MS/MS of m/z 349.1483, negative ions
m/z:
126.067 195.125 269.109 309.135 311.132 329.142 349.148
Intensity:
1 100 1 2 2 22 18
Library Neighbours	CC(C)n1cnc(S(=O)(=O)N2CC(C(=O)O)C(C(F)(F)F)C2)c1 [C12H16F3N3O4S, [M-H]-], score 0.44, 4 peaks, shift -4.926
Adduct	[M-H]-
Formula	C17H20F2N4O2
Fragments	329.142 C17H18FN4O2-, 195.125 C9H15N4O-
Groups	amide, methoxy, benzene ring, piperidine, aryl fluoride
Smiles	COCc1n[nH]c(C2CCCCN2C(=O)Cc2c(F)cccc2F)n1
Name	2-(2,6-difluorophenyl)-1-{2-[3-(methoxymethyl)-1H-1,2,4-triazol-5-yl]piperidin-1-yl}ethan-1-one
Instrument	Bruker timsTOF Pro 2
Collision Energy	20 eV
Ccs	184.7
